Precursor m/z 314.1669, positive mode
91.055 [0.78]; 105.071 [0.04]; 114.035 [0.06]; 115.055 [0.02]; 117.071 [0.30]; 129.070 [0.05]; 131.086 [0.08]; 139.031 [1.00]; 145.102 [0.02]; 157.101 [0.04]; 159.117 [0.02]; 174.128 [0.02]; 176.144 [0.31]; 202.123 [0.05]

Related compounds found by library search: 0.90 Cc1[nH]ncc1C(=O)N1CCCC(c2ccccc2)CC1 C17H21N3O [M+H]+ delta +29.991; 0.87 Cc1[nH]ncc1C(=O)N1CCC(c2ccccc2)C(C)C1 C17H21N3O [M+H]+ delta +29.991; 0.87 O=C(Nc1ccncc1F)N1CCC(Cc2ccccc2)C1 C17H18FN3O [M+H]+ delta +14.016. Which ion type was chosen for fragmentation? [M+H]+. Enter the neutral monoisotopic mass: 313.1590. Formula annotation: C18H20FN3O. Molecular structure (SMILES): c1cncc(F)c1NC(=O)N1CCC(Cc2ccccc2)CC1. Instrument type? Bruker timsTOF Pro 2. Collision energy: 40 eV. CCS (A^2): 184.3.
